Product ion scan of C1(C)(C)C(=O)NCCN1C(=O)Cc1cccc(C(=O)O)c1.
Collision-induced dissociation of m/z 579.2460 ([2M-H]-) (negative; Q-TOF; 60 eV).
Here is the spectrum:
289.119 100 C15H17N2O4-
117.034 69 C8H5O-
127.087 48 C6H11N2O-
245.129 29 C14H17N2O2-
153.067 17 C7H9N2O2-
91.055 13 C7H7-
98.060 4 C5H8NO-
159.093 3 C10H11N2-
Collision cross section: 238.4
